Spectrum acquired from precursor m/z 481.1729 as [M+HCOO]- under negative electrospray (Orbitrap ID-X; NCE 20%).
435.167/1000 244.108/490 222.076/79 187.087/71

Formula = C23H24N4O5
Fragments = 435.167 C23H23N4O5-, 244.108 C13H14N3O2-
Neutral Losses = CH2O2 (formic acid from the adduct) to 435.167
Smiles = CCOC(=O)c1cccc(NC(=O)Cn2c(=O)c(CCC(=O)NC)nc3ccccc32)c1
Name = ETHYL 3-(2-{3-[2-(METHYLCARBAMOYL)ETHYL]-2-OXO-1,2-DIHYDROQUINOXALIN-1-YL}ACETAMIDO)BENZOATE
